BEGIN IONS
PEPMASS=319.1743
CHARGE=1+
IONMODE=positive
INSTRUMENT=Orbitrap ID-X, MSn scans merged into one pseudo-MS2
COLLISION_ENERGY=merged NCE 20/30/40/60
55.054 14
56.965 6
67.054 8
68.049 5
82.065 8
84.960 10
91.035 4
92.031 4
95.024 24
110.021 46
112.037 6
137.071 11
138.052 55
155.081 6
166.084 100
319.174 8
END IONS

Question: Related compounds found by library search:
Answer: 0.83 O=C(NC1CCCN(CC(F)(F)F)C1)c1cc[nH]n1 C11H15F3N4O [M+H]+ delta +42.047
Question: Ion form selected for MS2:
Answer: [M+H]+
Question: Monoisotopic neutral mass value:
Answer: 318.1667
Question: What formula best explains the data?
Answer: C14H21F3N4O
Question: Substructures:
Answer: amide; tertiary amine; piperidine; pyrazole; trifluoromethyl
Question: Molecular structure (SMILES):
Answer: CC(C)n1ccc(C(=O)NC2CCCN(CC(F)(F)F)C2)n1
